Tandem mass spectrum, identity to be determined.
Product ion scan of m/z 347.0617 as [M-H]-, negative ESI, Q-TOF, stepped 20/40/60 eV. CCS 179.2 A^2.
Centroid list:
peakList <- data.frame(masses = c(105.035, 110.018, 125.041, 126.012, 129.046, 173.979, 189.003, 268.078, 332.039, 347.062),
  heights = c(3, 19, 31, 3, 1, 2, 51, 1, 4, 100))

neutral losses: CH3 (a methyl radical) to 332.039
formula: C15H13FN4O3S
smiles: COc1ccc(S(=O)(=O)Nc2cc(-c3ccncc3)n[nH]2)cc1F
